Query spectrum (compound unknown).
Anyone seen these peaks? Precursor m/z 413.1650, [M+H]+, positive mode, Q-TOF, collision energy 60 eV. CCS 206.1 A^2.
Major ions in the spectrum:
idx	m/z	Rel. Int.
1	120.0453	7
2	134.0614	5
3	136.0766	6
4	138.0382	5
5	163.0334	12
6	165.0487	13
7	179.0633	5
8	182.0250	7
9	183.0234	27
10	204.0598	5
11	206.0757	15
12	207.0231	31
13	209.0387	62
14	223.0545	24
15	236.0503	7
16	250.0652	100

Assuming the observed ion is [M+H]+, M is 413.1650 - 1.0073 = 412.1577 Da.
Candidate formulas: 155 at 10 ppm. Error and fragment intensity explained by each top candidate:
C16H19F3N8O2 -1.4 ppm, 99%
C21H24N4O3S +2.0 ppm, 100%
C13H20N10O6 +2.4 ppm, 98%
Both C21H24N4O3S and C16H19F3N8O2 account for the product ions equally. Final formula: C21H24N4O3S (+2.0 ppm, RDBE 12).
Fragment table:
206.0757 C10H12N3S+, loss of C11H13NO3
204.0598 C10H10N3S+, loss of C11H15NO3
179.0633 C9H11N2S+, loss of C12H14N2O3
165.0487 C8H9N2S+, loss of C13H16N2O3
163.0334 C8H7N2S+, loss of C13H18N2O3
136.0766 C8H10NO+, loss of C13H15N3O2S
120.0453 C7H6NO+, loss of C14H19N3O2S
Result: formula C21H24N4O3S, SMILES CCOC(=O)c1sc2nc(C)nc(N3CCN(c4ccc(O)cc4)CC3)c2c1C
